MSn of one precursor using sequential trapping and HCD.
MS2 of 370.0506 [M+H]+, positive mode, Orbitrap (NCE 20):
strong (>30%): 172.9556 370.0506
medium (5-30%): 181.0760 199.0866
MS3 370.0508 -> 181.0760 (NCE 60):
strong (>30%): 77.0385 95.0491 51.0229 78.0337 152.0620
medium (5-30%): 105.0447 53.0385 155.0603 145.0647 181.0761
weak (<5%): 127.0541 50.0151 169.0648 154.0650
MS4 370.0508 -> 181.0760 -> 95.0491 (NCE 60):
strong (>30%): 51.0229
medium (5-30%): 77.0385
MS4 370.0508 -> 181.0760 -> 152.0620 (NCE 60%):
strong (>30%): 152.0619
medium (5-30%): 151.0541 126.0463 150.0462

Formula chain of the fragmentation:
C19H14Cl2N3O+ -(C7H5Cl2NO)-> C12H9N2+ -(HN2)-> C12H8+
FORMULA	C19H13Cl2N3O
SMILES	O=C(NN=C(c1ccccc1)c1cccnc1)c1ccc(Cl)cc1Cl
